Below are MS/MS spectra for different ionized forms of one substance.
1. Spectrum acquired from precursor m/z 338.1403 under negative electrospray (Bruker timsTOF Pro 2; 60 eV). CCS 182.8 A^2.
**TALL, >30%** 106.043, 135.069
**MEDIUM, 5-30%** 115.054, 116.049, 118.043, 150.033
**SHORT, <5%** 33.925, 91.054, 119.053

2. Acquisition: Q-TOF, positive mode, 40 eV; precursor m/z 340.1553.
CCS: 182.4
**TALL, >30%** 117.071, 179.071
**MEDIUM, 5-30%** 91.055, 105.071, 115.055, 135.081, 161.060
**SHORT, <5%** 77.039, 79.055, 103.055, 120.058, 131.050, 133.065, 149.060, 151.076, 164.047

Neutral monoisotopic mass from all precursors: 339.1476 from 338.1403 as [M-H]-, 339.1480 from 340.1553 as [M+H]+.
- Candidate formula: C20H21NO4
- Give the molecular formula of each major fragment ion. from the [M+H]+ precursor, 179.071 C10H11O3+; 161.060 C10H9O2+; 117.071 C9H9+; 115.055 C9H7+; 105.071 C8H9+
- Structure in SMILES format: OC(=O)c1ccc(CCNC(=O)C2CCc3ccccc32)c(OC)c1
